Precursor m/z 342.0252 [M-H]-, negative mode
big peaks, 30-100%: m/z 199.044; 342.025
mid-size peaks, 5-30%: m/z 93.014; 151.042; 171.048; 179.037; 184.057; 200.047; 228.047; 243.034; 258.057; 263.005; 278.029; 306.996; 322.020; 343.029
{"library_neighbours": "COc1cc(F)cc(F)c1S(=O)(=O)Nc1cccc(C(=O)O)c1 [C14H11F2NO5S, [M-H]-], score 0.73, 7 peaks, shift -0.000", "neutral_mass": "343.0326", "formula": "C14H11F2NO5S", "precursor_ion": "C14H10F2NO5S-", "smiles": "COc1cc(F)cc(F)c1S(=O)(=O)Nc1ccc(C(=O)O)cc1", "name": "4-(2,4-difluoro-6-methoxybenzenesulfonamido)benzoic acid", "instrument": "Bruker timsTOF Pro 2", "collision_energy": "stepped 20/40/60 eV", "ccs": "169.3"}
